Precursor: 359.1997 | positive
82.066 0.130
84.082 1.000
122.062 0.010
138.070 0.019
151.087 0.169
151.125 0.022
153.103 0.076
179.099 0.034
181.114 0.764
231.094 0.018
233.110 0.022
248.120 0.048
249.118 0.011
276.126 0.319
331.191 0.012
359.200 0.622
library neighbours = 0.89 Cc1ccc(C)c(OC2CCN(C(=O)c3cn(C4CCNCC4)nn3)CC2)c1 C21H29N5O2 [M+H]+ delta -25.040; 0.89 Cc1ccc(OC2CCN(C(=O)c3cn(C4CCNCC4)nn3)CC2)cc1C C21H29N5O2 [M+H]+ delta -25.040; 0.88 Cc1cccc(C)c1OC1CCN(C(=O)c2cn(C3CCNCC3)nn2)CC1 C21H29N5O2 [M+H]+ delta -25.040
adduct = [M+H]+
formula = C18H23FN6O
precursor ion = C18H24FN6O+
fragments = 276.126 C13H15FN5O+; 181.114 C10H14FN2+; 179.099 C10H12FN2+; 84.082 C5H10N+; 82.066 C5H8N+
diagnostic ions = 84.082 = tetrahydropyridinium (piperidine type)
groups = amide, secondary amine, aniline nitrogen, benzene ring, piperidine, piperazine, aryl fluoride
smiles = c1cc(F)ccc1N1CCN(C(=O)c2cn(C3CCNCC3)nn2)CC1
instrument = Bruker timsTOF Pro 2
collision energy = 20 eV
ccs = 192.9
